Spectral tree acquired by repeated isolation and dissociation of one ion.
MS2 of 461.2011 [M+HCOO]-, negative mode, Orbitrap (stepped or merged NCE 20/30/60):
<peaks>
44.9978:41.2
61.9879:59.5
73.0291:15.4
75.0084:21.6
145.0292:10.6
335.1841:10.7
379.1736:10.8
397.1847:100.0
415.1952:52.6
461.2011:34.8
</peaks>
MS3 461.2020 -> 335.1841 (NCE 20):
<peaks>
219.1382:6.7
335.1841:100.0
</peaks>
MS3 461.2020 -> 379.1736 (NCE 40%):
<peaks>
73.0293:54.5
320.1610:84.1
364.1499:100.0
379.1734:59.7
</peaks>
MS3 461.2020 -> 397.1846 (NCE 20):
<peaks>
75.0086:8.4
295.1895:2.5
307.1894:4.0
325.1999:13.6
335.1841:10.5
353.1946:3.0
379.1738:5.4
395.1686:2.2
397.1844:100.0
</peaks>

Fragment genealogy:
C21H33O11- -(C2H6O6)-> C19H27O5-
C21H33O11- -(CH6O4)-> C20H27O7-
C21H33O11- -(CH4O3)-> C20H29O8-
Question: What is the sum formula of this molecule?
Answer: C20H32O9
Question: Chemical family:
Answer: Terpene lactones
Question: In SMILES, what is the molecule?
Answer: CC1C(O)C(O)C2C3(C)C(O)C(O)CC(C)(O)C3CC3OC(=O)C(O)C1(O)C32C
Question: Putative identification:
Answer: (1beta,2alpha,4xi,5xi,9xi,11alpha,12alpha,13xi,15beta)-1,2,4,11,12,14,15-Heptahydroxypicrasan-16-one
